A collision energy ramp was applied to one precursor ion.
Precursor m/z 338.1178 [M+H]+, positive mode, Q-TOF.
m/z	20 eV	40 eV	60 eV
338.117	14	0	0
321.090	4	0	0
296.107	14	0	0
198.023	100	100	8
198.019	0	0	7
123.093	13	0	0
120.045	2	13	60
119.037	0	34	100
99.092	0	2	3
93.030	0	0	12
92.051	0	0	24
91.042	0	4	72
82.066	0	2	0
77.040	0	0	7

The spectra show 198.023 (C8H8NO3S+) as the strongest signal at low energy, with 119.037 (C7H5NO+) taking its place at high energy.
{"formula": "C15H19N3O4S", "smiles": "CS(=O)(=O)Nc1ccc(C(=O)N2C3CCC2CC(=O)NC3)cc1"}
